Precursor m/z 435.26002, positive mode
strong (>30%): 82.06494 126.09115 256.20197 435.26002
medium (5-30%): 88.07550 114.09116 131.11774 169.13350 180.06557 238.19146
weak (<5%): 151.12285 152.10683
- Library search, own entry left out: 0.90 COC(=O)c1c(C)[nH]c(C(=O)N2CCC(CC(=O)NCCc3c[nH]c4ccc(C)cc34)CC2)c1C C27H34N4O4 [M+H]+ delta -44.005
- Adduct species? [M+H]+
- Formula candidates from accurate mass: C22H34N4O5 (-0.4 ppm), C14H36ClFN8O4 (-1.1 ppm), C17H35ClN8O3 (+1.6 ppm), C17H37F3N4O3S (-2.5 ppm); 39 CHNOPSFCl formulas within 5 ppm
- Elemental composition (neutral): C22H34N4O5
- What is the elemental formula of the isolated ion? C22H35N4O5+
- Which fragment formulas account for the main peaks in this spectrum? 256.20197 C13H26N3O2+, 126.09115 C7H12NO+, 82.06494 C5H8N+
- Can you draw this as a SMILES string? N1(C(=O)c2[nH]c(C)c(C(=O)OC)c2C)CCC(CC(=O)NCCN2CCOCC2)CC1
- Which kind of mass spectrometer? Orbitrap ID-X, MSn scans merged into one pseudo-MS2
- Which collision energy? NCE 20/30/40/60 merged
